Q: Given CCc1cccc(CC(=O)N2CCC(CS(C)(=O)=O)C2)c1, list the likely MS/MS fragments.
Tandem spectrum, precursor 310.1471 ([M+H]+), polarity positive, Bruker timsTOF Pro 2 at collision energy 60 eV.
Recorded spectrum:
77.039, 10 C6H5+
79.055, 5 C6H7+
84.081, 22 C5H10N+
91.055, 50 C7H7+
93.071, 5 C7H9+
103.055, 13 C8H7+
104.062, 16 C8H8+
105.070, 18 C8H9+
115.055, 8 C9H7+
117.071, 26 C9H9+
119.087, 100 C9H11+
164.075, 7 C6H14NO2S+
